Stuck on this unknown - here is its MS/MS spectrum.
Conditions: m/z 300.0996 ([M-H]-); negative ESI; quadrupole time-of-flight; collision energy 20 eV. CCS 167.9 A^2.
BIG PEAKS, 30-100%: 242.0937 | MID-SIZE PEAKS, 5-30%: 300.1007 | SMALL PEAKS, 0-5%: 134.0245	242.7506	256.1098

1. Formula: C15H15N3O4
2. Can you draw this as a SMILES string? C(=O)(Nc1cccc(OCC(=O)O)c1)c1cnn(C2CC2)c1
